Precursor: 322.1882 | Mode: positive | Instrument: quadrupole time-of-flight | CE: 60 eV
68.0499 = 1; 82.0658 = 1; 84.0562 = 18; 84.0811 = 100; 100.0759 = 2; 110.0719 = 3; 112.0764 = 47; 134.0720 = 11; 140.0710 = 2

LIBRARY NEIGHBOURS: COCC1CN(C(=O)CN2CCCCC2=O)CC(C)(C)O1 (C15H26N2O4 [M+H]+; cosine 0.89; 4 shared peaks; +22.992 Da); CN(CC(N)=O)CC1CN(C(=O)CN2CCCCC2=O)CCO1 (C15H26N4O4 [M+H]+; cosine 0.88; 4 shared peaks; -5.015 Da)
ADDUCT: [M+H]+
FORMULA: C15H23N5O3
FRAGMENTS: 112.0764 C6H10NO+, 84.0811 C5H10N+, 84.0562 C3H6N3+
SMILES: COC1CC(c2nc(C)n[nH]2)N(C(=O)CN2CCCCC2=O)C1
